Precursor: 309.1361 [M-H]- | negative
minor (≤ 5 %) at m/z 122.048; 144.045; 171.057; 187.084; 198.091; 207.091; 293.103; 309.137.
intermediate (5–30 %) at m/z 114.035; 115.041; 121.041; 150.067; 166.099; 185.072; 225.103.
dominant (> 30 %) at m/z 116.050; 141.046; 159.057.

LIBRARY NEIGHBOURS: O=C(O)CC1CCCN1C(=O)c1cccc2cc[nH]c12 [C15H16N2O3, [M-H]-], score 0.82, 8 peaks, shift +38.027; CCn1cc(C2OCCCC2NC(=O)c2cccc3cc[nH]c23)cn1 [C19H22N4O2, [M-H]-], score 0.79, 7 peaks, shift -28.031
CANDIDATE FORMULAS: C17H18N4O2 (+1.3 ppm), C14H22ClF3N2 (+3.3 ppm), C16H22O6 (+5.6 ppm), C13H14N10 (+10.0 ppm); 33 CHNOPSFCl formulas within 10 ppm
FORMULA: C17H18N4O2
SMILES: [nH]1ccc2cccc(C(=O)N3CCC(c4nc(C)no4)CC3)c12
NAME: 7-[4-(3-methyl-1,2,4-oxadiazol-5-yl)piperidine-1-carbonyl]-1H-indole
INSTRUMENT: Bruker timsTOF Pro 2
COLLISION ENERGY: 40 eV
CCS: 178.4
